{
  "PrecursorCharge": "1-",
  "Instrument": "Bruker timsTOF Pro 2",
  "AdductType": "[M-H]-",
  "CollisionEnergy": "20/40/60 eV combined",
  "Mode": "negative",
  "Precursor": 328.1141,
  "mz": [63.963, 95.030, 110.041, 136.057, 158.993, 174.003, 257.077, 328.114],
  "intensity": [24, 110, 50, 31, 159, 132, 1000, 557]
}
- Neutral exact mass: 329.1209
- Formulas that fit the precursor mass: C14H20FN3O3S (+1.3 ppm), C9H23N5O4S2 (+6.8 ppm), C14H15N7O3 (-6.9 ppm); 52 CHNOPSFCl formulas within 10 ppm
- Suggest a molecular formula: C14H20FN3O3S
- Annotated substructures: amide; tertiary amine; sulfonamide; benzene ring; piperidine; aryl fluoride
- SMILES: C1CC(NS(=O)(=O)c2ccc(F)cc2)CCN1CCC(N)=O
